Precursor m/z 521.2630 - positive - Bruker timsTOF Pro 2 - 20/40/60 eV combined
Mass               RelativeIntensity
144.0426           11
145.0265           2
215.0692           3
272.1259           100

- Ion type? [2M+Na]+
- State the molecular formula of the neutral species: C14H19NO3
- Ion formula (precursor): C28H38N2NaO6+
- Which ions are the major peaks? 272.1259 C14H19NNaO3+; 144.0426 C7H7NNaO+
- Identify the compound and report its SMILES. CC(C)(NC(=O)c1ccccc1)C(C)(C)C(=O)O
